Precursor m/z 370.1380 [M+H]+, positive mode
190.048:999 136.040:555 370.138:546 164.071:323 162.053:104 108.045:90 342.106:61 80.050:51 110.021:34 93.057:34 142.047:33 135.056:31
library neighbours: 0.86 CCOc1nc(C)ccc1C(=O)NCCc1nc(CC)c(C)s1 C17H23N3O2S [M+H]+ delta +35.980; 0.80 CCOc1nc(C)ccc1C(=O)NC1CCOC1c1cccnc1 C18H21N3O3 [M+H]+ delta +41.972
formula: C17H18F3N3O3
fragments: 342.106 C15H15F3N3O3+, 190.048 C8H7F3NO+, 162.053 C7H7F3N+, 108.045 C6H6NO+, 80.050 C5H6N+
smiles: CCOc1nc(C)ccc1C(=O)NCc1ccc(OCC(F)(F)F)nc1
instrument: Bruker timsTOF Pro 2
collision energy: 20/40/60 eV combined
ccs: 191.6
